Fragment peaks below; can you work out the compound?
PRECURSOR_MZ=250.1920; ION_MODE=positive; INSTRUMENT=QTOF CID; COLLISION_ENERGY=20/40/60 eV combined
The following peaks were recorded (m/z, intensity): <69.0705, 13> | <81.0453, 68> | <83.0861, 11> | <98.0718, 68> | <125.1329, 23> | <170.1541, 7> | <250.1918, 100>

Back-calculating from [M+H]+, 250.1920 - 1.0073 yields a neutral mass of 249.1847 Da.
10 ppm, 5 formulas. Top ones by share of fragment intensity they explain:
C11H24FN3O2 -2.1 ppm, 29%
C14H23N3O +2.5 ppm, 100%
C12H28NO2P -4.2 ppm, 100%
C13H28ClNO -4.9 ppm, 0%
C7H20FN9 +8.6 ppm, 49%
Tied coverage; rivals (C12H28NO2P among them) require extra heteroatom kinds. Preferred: C14H23N3O, +2.5 ppm, RDBE 5.
Formulas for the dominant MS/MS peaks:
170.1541 C10H20NO+, loss of C4H4N2
125.1329 C9H17+, loss of C5H7N3O
98.0718 C4H8N3+, loss of C10H16O
83.0861 C6H11+, loss of C8H13N3O
81.0453 C4H5N2+, loss of C10H19NO
69.0705 C5H9+, loss of C9H15N3O
Product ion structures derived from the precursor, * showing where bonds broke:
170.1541 *NC(=O)C1CC(C)CC(C)(C)C1
125.1329 *C1CC(C)CC(C)(C)C1
98.0718 *NCc1ncc[nH]1
83.0861 *C(C)CC(*)(C)C
Candidate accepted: CC1CC(C(=O)NCc2ncc[nH]2)CC(C)(C)C1, C14H23N3O.
No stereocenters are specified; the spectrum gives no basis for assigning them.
